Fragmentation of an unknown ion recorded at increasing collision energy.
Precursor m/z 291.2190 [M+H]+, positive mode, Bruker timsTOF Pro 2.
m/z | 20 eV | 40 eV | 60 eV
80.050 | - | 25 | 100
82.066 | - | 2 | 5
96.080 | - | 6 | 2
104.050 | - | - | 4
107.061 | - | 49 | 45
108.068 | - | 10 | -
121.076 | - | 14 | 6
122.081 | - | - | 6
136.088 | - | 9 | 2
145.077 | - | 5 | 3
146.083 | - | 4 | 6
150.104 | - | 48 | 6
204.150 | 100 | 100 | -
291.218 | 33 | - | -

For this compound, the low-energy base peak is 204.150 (C12H18N3+) and the high-energy base peak is 80.050 (C5H6N+).
1. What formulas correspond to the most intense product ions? 204.150 C12H18N3+; 150.104 C8H12N3+; 121.076 C7H9N2+; 107.061 C6H7N2+; 80.050 C5H6N+
2. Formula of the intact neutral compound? C16H26N4O
3. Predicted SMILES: Nc1cc(CN2CCCCC2CN2CCOCC2)ccn1
